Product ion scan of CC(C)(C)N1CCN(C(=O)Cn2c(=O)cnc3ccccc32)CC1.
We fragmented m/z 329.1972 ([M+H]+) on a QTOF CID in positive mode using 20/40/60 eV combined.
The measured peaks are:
large (> 30 %): [87.092, 131.061, 159.056, 187.051, 329.198]
medium (5–30 %): [104.050, 143.155, 273.134]
small (≤ 5 %): [77.039]
CCS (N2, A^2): 173.6
